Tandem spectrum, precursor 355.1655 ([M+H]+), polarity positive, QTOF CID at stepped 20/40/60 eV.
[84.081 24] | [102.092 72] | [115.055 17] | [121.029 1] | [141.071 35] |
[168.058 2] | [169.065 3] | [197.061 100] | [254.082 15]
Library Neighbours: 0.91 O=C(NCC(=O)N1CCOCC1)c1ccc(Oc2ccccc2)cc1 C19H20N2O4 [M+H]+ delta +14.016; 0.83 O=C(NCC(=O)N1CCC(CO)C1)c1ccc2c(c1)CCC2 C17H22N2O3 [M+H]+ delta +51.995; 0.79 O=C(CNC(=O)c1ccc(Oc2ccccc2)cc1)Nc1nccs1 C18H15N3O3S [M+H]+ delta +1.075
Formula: C20H22N2O4
Fragments: 254.082 C15H12NO3+; 197.061 C13H9O2+; 169.065 C12H9O+; 141.071 C11H9+; 102.092 C5H12NO+; 84.081 C5H10N+
Smiles: O=C(NCC(=O)N1CCCC(O)C1)c1ccc(Oc2ccccc2)cc1
